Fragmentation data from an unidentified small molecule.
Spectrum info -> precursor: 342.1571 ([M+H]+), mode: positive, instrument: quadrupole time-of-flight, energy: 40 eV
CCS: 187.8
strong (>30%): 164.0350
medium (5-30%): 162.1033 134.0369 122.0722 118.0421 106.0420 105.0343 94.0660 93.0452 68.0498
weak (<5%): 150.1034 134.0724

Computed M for [M+H]+: 342.1571 - 1.0073 = 341.1498
Accurate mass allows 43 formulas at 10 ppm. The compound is C17H19N5O3 (+3.0 ppm, 11 rings plus double bonds).
Candidate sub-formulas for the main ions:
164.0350 C8H6NO3+, loss of C9H14N4
162.1033 C9H12N3+, loss of C8H8N2O3
122.0722 C6H8N3+, loss of C11H12N2O3
105.0343 C7H5O+, loss of C10H15N5O2; benzoyl
93.0452 C5H5N2+, loss of C12H15N3O3
Here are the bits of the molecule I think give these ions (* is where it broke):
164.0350 *C(=O)c1ccc([N+](=O)[O-])cc1C
162.1033 *Cc1nnc(C2CC2)n1C1CC1
Structure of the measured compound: N-[(4,5-dicyclopropyl-4H-1,2,4-triazol-3-yl)methyl]-2-methyl-4-nitrobenzamide, C17H19N5O3, Cc1cc([N+](=O)[O-])ccc1C(=O)NCc1nnc(C2CC2)n1C1CC1.
